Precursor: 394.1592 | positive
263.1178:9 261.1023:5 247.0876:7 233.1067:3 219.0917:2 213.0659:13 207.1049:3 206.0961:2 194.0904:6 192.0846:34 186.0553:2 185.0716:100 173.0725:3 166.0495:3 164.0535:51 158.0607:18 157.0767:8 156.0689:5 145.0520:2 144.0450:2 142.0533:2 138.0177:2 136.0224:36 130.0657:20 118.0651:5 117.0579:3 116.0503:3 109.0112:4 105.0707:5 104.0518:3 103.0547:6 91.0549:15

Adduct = [M+H]+
Formula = C22H23N3O2S
Fragments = 192.0846 C11H14NS+, 185.0716 C11H9N2O+, 164.0535 C9H10NS+, 158.0607 C10H8NO+, 130.0657 C9H8N+
Smiles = c1(C)ccc(-c2ncco2)cc1NC(=O)C(c1ccccc1)N1CCSCC1
Instrument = Bruker timsTOF Pro 2
Collision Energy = 60 eV
Ccs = 200.1
